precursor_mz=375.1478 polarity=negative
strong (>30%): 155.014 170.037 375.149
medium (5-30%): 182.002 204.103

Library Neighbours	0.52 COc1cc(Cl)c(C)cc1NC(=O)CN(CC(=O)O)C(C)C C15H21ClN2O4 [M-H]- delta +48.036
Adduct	[M-H]-
Formula	C20H25ClN2O3
Fragments	204.103 C12H14NO2-; 182.002 C8H5ClNO2-; 170.037 C8H9ClNO-
Groups	amide; alcohol; methoxy; aniline nitrogen; benzene ring; aryl chloride
Smiles	CCC(O)CN(CC(=O)Nc1cc(C)c(Cl)cc1OC)c1ccccc1
Instrument	Bruker timsTOF Pro 2
Collision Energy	stepped 20/40/60 eV
Ccs	193.3
